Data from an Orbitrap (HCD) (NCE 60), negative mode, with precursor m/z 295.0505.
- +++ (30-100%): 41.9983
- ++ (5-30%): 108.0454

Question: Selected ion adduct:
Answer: [M+Cl]-
Question: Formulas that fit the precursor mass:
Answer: C16H11F3 (-0.7 ppm), C10H13FN2O5 (+1.0 ppm), C12H17ClO4 (-1.7 ppm), C11H17FN2S2 (-2.4 ppm), C13H18ClFS (+3.5 ppm); 14 CHNOPSFCl formulas within 5 ppm
Question: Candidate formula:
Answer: C10H13FN2O5
Question: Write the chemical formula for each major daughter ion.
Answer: 41.9983 CNO-
Question: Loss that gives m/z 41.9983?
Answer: C9H13ClFNO4
Question: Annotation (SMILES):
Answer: CC1(F)C(O)C(CO)OC1n1ccc(=O)[nH]c1=O
